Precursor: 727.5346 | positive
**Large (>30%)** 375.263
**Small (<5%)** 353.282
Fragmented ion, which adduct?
[2M+Na]+
What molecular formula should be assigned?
C20H36N2O3
Calc. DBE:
4
Instrument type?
Bruker timsTOF Pro 2
CE:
stepped 20/40/60 eV
CCS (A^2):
272.6
